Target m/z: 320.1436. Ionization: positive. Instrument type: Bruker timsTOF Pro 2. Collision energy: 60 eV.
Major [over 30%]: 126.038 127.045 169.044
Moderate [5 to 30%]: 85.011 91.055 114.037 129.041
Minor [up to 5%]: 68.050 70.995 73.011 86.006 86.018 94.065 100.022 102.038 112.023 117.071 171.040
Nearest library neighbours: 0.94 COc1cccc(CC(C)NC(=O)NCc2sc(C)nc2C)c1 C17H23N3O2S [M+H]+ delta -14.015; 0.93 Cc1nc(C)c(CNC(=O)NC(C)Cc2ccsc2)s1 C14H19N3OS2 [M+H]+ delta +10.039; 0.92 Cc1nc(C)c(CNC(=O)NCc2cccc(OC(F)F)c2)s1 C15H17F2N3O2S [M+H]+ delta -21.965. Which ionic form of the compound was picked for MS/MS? [M+H]+. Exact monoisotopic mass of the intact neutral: 319.1354. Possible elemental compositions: C16H21N3O2S (+2.7 ppm), C13H19F2N3O4 (+6.1 ppm), C11H19F2N7S (-8.6 ppm); 43 CHNOPSFCl formulas within 10 ppm. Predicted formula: C16H21N3O2S. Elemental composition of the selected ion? C16H22N3O2S+. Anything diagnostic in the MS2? 91.055 = benzyl/tropylium. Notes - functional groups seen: alcohol; urea; benzene ring; thiazole. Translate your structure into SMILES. Cc1nc(C)c(CNC(=O)NC(CO)Cc2ccccc2)s1.
